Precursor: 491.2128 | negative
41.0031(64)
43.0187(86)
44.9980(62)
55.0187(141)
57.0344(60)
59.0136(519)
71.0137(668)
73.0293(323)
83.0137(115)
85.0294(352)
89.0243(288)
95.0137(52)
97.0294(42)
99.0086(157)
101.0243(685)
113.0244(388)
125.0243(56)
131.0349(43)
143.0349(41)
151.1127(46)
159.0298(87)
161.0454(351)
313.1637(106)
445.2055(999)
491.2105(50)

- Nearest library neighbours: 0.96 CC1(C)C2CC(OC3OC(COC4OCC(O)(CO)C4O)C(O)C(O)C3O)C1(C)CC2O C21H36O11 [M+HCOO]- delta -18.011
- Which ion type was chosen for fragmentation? [M+HCOO]-
- Formula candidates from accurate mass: C27H36Cl2O (+0.6 ppm), C21H34O10 (-1.3 ppm), C17H31ClN8O4 (-2.4 ppm); 76 CHNOPSFCl formulas within 5 ppm
- Which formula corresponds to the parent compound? C21H34O10
- Exercise: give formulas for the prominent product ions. 445.2055 C21H33O10-, 113.0244 C5H5O3-, 101.0243 C4H5O3-, 71.0137 C3H3O2-, 59.0136 C2H3O2-
- What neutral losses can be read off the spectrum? CH2O2 (formic acid from the adduct) to 445.2055
- To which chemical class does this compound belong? Terpene glycosides
- Structure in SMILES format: C1OC(OCC2OC(OCC3=CCC4CC3C4(C)C)C(O)C(O)C2O)C(O)C1(O)CO
- MS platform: Orbitrap ID-X, MSn scans merged into one pseudo-MS2
- Energy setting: NCE 15/20/40/60 merged
